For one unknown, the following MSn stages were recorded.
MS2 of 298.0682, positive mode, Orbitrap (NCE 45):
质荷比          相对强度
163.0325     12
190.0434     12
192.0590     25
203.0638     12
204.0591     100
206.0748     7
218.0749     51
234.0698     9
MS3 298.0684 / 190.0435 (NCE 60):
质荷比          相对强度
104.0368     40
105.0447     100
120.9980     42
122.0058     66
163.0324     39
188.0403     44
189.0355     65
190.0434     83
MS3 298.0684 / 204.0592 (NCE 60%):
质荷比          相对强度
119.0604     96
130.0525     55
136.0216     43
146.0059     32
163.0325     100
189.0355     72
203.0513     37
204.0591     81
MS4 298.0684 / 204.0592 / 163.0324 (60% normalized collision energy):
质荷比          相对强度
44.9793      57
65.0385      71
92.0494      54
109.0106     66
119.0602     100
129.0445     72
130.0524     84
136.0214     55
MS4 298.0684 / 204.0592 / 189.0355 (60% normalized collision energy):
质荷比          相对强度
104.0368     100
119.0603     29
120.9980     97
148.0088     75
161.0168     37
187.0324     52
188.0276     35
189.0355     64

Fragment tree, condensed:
C12H16N3O2S2+, minus C3H8O2S gives C9H8N3S+
C12H16N3O2S2+, minus C2H6O2S gives C10H10N3S+, minus C2H3N gives C8H7N2S+
C12H16N3O2S2+, minus C2H6O2S gives C10H10N3S+, minus CH3 gives C9H7N3S+
- Ionized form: [M+H]+
- Composition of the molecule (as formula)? C12H15N3O2S2
- Candidate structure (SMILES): Cc1nc(N2CC(S(C)(=O)=O)C2)c2c(C)csc2n1
